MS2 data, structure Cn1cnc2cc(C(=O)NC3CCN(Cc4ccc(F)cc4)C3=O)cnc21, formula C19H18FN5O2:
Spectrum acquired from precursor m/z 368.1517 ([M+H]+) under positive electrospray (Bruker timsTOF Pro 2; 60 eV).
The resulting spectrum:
- 78.0342 3.3 (C5H4N+)
- 91.0292 7.9 (C5H3N2+)
- 105.0450 10.5
- 109.0451 14.6 (C7H6F+)
- 117.0322 2.5 (C8H5O+)
- 132.0561 100.0 (C7H6N3+)
- 159.0676 2.2
- 160.0509 40.0 (C8H6N3O+)
- 203.0940 3.8
CCS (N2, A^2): 192.4
